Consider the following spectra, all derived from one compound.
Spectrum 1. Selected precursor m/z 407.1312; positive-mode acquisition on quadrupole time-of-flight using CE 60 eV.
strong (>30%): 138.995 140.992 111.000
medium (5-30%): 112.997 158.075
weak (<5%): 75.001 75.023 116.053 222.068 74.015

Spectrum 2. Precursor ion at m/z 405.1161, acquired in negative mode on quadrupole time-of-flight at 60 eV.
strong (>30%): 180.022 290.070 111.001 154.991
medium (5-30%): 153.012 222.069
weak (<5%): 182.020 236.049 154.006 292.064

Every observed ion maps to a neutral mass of 406.1239 from 407.1312 as [M+H]+, 406.1234 from 405.1161 as [M-H]-.
{"formula": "C19H23ClN4O2S", "fragments": "from the [M+H]+ precursor, 158.075 C6H12N3S+; 138.995 C7H4ClO+; 111.000 C6H4Cl+", "smiles": "CC(C)Cc1nnc(NC(=O)C2CCCN(C(=O)c3ccc(Cl)cc3)C2)s1"}
